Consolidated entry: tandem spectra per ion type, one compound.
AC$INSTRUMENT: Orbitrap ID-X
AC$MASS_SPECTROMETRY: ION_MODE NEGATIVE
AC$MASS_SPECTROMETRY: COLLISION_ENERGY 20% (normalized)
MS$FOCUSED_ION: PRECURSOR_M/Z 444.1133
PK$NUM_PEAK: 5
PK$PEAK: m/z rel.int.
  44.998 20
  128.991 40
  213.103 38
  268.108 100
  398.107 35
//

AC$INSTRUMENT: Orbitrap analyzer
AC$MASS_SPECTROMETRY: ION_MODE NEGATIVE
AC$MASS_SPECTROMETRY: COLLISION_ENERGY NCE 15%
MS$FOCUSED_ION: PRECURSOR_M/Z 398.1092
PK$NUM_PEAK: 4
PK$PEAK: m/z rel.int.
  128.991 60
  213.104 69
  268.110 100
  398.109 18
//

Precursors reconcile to 399.1151 from 444.1133 as [M+HCOO]-, 399.1165 from 398.1092 as [M-H]-.
What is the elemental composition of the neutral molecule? C21H19ClFN3O2. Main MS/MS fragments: from the [M+HCOO]- precursor, 398.107 C21H18ClFN3O2-, 268.108 C15H14N3O2-, 213.103 C13H13N2O-, 128.991 C6H3ClF-. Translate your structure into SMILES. O=C(NCc1nn(C2CCCC2)c(=O)c2ccccc12)c1c(F)cccc1Cl.
